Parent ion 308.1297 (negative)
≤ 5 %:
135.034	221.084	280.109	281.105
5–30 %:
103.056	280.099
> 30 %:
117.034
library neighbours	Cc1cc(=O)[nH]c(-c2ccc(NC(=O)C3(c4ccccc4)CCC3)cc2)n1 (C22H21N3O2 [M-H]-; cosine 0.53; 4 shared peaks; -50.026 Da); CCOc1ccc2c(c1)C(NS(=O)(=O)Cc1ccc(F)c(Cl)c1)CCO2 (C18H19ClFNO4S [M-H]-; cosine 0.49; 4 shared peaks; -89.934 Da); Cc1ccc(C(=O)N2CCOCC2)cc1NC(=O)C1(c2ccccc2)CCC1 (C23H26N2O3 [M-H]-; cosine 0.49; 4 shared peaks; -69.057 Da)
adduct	[M-H]-
neutral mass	309.1365
formula	C19H19NO3
precursor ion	C19H18NO3-
fragments	280.099 C17H14NO3-; 117.034 C8H5O-; 103.056 C8H7-
neutral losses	C2H4 (ethylene) to 280.099
groups	ester, amide, methoxy, benzene ring
smiles	COC(=O)c1ccc(NC(=O)C2(c3ccccc3)CCC2)cc1
instrument	Bruker timsTOF Pro 2
collision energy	40 eV
ccs	181.1
